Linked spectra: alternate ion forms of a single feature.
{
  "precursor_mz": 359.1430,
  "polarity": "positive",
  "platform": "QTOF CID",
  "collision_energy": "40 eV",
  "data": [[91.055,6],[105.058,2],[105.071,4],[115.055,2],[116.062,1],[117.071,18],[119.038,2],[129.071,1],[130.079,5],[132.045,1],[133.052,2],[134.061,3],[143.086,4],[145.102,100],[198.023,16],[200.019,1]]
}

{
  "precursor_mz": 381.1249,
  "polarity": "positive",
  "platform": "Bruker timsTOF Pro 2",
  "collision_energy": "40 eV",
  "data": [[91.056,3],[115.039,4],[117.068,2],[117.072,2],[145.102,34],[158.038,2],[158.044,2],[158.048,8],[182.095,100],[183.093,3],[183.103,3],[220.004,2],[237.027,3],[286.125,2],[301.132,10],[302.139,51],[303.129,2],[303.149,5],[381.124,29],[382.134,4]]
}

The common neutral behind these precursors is 358.1357 from 359.1430 as [M+H]+, 358.1357 from 381.1249 as [M+Na]+.
Question: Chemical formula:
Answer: C19H22N2O3S
Question: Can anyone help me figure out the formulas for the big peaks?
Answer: from the [M+Na]+ precursor, 303.149 C18H20N2NaO+, 302.139 C18H19N2NaO+, 301.132 C18H18N2NaO+, 182.095 C11H13NNa+, 145.102 C11H13+
Question: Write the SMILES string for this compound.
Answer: c1ccc2c(c1)C(NC(=O)c1ccccc1NS(C)(=O)=O)CC2(C)C
